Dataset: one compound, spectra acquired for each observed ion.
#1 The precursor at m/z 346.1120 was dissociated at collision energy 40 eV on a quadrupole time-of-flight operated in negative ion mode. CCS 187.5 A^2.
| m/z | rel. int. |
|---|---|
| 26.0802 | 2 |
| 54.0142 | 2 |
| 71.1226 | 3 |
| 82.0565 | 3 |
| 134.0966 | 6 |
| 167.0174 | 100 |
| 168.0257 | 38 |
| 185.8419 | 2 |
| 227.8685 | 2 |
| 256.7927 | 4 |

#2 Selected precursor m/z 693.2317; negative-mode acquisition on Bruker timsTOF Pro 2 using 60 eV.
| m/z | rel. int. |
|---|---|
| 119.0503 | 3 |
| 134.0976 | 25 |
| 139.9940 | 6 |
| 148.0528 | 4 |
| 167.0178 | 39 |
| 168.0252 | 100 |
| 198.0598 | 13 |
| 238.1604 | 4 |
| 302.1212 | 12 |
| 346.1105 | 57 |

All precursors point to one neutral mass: 347.1193 from 346.1120 as [M-H]-, 347.1195 from 693.2317 as [2M-H]-.
FORMULA	C18H21NO4S
FRAGMENTS	from the [M-H]- precursor, 168.0257 C8H8O2S-, 167.0174 C8H7O2S-, 134.0966 C9H12N-
SMILES	Cc1cc(C)cc(N(C)S(=O)(=O)c2ccc(CCC(=O)O)cc2)c1
NAME	3-{4-[(3,5-dimethylphenyl)(methyl)sulfamoyl]phenyl}propanoic acid
